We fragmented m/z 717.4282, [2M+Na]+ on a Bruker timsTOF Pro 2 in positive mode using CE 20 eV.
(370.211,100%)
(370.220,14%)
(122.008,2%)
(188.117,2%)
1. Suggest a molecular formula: C19H29N3O3
2. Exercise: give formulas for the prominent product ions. 370.211 C19H29N3NaO3+
3. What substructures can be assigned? amide, tertiary amine, pyridine, piperidine, morpholine
4. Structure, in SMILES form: CC(C)Oc1cncc(C(=O)N2CCCC(CN3CCOCC3)C2)c1
5. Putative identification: 4-{[(3R)-1-[5-(propan-2-yloxy)pyridine-3-carbonyl]piperidin-3-yl]methyl}morpholine
